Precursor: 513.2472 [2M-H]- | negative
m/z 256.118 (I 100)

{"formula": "C12H19NO5", "instrument": "Bruker timsTOF Pro 2", "collision_energy": "20 eV", "ccs": "231.3"}
